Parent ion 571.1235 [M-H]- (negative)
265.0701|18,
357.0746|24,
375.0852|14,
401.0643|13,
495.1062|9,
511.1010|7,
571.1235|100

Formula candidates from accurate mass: C25H37Cl2F2O2PS2 (-1.7 ppm), C31H24O11 (-1.9 ppm), C21H26Cl2F4N6O4 (-3.7 ppm); 413 CHNOPSFCl formulas within 5 ppm
Which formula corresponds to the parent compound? C31H24O11
Peak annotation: 495.1062 C29H19O8-, 401.0643 C23H13O7-, 375.0852 C22H15O6-, 357.0746 C22H13O5-, 265.0701 C13H13O6-
Structural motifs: ester; ketone; phenol; alcohol; methoxy; benzene ring
Proposed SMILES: COC(=O)C12Oc3cc4c(c(O)c3C(O)=C1C(=O)CCC2O)C1C=CC2(C4)C(=O)c3cc(C)cc(O)c3C(O)=C2C1=O
What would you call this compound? Xanthoquinodin A1
Exam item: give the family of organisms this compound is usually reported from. Chaetomiaceae
MS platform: Orbitrap ID-X
CE: 20% (normalized)
